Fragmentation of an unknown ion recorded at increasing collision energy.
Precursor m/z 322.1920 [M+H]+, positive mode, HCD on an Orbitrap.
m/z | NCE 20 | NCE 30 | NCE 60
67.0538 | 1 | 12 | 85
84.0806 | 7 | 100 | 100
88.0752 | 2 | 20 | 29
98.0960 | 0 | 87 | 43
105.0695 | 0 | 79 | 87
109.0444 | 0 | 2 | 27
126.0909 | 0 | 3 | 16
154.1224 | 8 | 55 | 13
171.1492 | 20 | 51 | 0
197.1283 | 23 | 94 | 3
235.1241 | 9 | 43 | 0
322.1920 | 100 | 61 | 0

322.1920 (C17H25FN3O2+) rules the low-energy spectrum, and 84.0806 (C5H10N+) rules the high-energy one.
Fragment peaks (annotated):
235.1241 C13H16FN2O+, 197.1283 C10H17N2O2+, 171.1492 C9H19N2O+, 154.1224 C9H16NO+, 126.0909 C7H12NO+, 109.0444 C7H6F+, 105.0695 C8H9+, 98.0960 C6H12N+
Give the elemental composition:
C17H24FN3O2
Which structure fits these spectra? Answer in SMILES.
O=C(NCc1ccc(F)cc1)NCC1(N2CCOCC2)CCC1
